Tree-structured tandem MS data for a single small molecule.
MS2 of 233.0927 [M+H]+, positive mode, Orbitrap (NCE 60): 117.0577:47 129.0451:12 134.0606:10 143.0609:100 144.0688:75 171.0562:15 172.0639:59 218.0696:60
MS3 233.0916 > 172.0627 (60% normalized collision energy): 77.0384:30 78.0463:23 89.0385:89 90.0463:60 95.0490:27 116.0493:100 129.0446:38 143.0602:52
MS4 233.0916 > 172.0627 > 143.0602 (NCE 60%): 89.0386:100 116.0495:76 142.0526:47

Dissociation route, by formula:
C12H13N2O3+ -(C2H5O2)-> C10H8N2O+ -(CHO)-> C9H7N2+
- Neutral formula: C12H12N2O3
- Write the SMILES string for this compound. C1CCN2c3ccc(C(=O)O)cc3NC(=O)C12
